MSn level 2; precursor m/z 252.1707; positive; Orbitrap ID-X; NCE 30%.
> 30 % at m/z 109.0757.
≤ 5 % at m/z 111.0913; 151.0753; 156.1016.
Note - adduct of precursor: [M+H]+
Possible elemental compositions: C13H21N3O2 (+0.2 ppm), C8H22ClN7 (+3.6 ppm), C10H22FN3O3 (-4.4 ppm)
Determine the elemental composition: C13H21N3O2
Main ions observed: 109.0757 C6H9N2+
Proposed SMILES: Cc1cc(CN2CCC(CCC(=O)O)C2)n(C)n1
